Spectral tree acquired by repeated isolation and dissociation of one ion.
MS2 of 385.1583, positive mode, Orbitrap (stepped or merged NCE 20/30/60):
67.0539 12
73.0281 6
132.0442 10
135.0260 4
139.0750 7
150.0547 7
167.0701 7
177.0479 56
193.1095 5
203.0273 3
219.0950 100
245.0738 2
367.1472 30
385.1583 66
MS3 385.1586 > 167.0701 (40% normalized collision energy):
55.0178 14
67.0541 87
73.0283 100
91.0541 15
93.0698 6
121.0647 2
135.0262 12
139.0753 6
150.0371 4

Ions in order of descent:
C21H25N2O3S+ -(C12H14N2S)-> C9H11O3+
Question: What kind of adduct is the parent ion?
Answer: [M+H]+
Question: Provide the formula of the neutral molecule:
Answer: C21H24N2O3S
Question: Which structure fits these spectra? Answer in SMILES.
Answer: CC(C)c1ccc(-c2csc(NC(=O)C3C4CCC(C4)C3C(=O)O)n2)cc1
